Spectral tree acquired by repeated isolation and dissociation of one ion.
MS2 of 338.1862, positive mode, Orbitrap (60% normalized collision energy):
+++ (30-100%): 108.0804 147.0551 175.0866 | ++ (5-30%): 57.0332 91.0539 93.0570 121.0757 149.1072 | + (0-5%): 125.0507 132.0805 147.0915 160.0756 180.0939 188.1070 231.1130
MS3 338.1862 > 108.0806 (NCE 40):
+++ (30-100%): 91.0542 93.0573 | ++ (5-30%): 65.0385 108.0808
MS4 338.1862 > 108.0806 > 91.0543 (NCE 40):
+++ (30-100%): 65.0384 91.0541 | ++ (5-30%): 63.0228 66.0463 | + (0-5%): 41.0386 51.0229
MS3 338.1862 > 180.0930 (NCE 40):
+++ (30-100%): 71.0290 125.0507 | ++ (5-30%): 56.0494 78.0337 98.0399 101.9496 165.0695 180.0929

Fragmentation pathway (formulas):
C20H24N3O2+ -(C13H14N2O2)-> C7H10N+ -(H3N)-> C7H7+
Note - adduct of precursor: [M+H]+
Write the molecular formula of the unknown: C20H23N3O2
Give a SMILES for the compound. CCC(=O)N1CCCc2ccc(NC(=O)Nc3cccc(C)c3)cc21
